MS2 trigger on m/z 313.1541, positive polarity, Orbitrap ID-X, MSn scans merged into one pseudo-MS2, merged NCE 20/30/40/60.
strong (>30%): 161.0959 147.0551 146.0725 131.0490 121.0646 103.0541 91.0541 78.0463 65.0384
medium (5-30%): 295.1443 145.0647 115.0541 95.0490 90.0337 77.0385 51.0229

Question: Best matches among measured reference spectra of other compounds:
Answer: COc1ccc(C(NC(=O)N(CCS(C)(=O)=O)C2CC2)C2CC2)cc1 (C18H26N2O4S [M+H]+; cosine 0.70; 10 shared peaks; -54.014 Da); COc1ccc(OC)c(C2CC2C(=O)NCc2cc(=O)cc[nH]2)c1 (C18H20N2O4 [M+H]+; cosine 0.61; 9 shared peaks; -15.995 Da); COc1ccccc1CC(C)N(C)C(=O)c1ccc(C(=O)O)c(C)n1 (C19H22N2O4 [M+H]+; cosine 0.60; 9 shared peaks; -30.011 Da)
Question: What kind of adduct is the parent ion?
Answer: [M+H]+
Question: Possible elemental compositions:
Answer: C14H24F3O2P (+0.7 ppm), C18H20N2O3 (-1.8 ppm), C10H22ClFN6O2 (-2.7 ppm); 19 CHNOPSFCl formulas within 5 ppm
Question: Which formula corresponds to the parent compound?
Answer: C18H20N2O3
Question: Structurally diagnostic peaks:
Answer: 121.0646 = methoxybenzyl; 91.0541 = benzyl/tropylium; 77.0385 = phenyl
Question: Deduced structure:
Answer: COc1ccc(CC(C)(O)CNc2nc3ccccc3o2)cc1
